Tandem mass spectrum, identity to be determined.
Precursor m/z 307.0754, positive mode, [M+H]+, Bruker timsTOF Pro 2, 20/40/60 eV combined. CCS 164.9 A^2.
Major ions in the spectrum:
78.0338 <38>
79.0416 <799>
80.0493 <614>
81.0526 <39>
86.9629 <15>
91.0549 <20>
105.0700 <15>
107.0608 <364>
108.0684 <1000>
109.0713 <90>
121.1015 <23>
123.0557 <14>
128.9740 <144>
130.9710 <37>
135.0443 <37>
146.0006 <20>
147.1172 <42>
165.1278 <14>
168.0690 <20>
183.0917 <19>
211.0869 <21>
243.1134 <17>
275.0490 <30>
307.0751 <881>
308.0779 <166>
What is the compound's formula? C14H14N2O4S. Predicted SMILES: COC(=O)c1cccc(S(=O)(=O)N(C)c2ccccn2)c1. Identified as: methyl 3-[methyl(pyridin-2-yl)sulfamoyl]benzoate.
